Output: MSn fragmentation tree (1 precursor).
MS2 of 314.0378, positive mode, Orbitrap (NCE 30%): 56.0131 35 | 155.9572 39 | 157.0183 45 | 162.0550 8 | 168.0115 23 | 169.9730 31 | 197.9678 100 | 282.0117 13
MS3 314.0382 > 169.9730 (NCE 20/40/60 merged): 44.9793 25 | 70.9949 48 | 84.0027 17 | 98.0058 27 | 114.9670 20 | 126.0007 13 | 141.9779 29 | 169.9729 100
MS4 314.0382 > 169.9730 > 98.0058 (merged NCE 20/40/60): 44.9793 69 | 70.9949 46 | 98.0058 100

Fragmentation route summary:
C10H12N5O3S2+ -(C4H8N4O2)-> C6H4NOS2+ -(C2OS)-> C4H4NS+
ADDUCT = [M+H]+
FORMULA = C10H11N5O3S2
SMILES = O(C)C(=O)c1sccc1NC(=O)CSc1nnnn1C
